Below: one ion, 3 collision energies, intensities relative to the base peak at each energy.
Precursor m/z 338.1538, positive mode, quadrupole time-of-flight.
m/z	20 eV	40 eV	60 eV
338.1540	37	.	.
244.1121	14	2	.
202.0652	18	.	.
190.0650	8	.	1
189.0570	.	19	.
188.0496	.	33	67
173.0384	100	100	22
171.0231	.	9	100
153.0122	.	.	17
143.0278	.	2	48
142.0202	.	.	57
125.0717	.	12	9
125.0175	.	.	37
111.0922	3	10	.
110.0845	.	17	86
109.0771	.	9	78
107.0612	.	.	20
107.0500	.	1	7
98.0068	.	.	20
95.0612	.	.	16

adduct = [M+H]+
fragments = 244.1121 C10H18N3O2S+; 153.0122 C6H5N2OS+; 143.0278 C5H7N2OS+; 142.0202 C5H6N2OS+; 125.0175 C5H5N2S+; 110.0845 C6H10N2+; 109.0771 C6H9N2+; 107.0612 C6H7N2+
formula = C16H23N3O3S
smiles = CCC(CNS(=O)(=O)c1c(C)nn(C)c1C)Oc1ccccc1
